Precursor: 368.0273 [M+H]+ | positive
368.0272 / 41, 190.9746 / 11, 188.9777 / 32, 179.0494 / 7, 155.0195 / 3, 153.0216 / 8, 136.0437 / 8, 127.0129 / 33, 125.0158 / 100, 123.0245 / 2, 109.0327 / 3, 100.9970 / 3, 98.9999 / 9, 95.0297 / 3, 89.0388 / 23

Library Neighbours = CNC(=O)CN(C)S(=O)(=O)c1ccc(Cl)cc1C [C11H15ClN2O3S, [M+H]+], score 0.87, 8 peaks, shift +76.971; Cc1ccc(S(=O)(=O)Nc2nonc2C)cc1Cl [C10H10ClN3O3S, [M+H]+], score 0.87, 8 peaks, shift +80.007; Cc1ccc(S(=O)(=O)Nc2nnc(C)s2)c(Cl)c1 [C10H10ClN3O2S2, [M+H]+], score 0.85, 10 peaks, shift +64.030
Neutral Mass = 367.0194
Formula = C15H11ClFN3O3S
Groups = sulfonamide, benzene ring, aryl fluoride, aryl chloride
Smiles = Cc1ccc(S(=O)(=O)Nc2nnc(-c3ccc(F)cc3)o2)cc1Cl
Instrument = Bruker timsTOF Pro 2
Collision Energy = stepped 20/40/60 eV
Ccs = 183.5
